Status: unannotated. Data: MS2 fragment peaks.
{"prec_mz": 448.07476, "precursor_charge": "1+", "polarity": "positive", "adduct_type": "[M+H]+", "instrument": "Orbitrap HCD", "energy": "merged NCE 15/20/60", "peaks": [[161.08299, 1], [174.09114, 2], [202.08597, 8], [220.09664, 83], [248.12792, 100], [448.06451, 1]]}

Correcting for [M+H]+, the parent compound comes out at 448.07476 - 1.0073 = 447.0675 Da.
Elemental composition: C21H22BrNO5, -1.5 ppm, RDBE 11.
Breaking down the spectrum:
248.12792 C14H18NO3+, loss of C7H5BrO2
220.09664 C12H14NO3+, loss of C9H9BrO2
202.08597 C12H12NO2+, loss of C9H11BrO3
Which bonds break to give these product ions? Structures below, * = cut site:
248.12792 *C1C2=C(CCCC2=O)NC(CC)=C1C(=O)OCC
202.08597 *C(=O)C1=C(CC)NC2=C(C(=O)CCC2)C1*
This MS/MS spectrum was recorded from CCOC(=O)C1=C(CC)NC2=C(C(=O)CCC2)C1c1cc2c(cc1Br)OCO2, which has the formula C21H22BrNO5.
